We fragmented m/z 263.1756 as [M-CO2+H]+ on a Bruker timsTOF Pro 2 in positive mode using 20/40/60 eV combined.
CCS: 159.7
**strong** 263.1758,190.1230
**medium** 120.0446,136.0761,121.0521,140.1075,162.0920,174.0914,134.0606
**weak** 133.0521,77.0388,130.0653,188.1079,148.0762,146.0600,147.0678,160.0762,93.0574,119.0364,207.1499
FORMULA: C16H22N2O4
FRAGMENTS: 190.1230 C12H16NO+, 136.0761 C8H10NO+, 120.0446 C7H6NO+
GROUPS: carboxylic acid, amide, methoxy, aniline nitrogen, benzene ring, piperidine
NAME: 2-{[1-(2-methoxyphenyl)piperidin-4-yl]carbamoyl}-2-methylacetic acid
SMILES: COc1ccccc1N1CCC(NC(=O)C(C)C(=O)O)CC1
